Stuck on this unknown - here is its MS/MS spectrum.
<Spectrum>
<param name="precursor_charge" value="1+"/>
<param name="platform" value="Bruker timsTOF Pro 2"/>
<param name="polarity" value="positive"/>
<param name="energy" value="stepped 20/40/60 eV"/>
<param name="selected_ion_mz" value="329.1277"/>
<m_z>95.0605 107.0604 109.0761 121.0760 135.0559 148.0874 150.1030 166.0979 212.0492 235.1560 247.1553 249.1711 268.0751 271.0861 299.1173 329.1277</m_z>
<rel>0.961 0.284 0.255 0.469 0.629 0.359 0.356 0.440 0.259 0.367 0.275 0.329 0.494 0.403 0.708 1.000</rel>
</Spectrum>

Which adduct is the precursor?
[M+H]+
Which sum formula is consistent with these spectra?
C13H20N4O4S
Which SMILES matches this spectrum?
CNC(=O)C1CN(S(=O)(=O)C2COC2)CC1c1cnn(C)c1
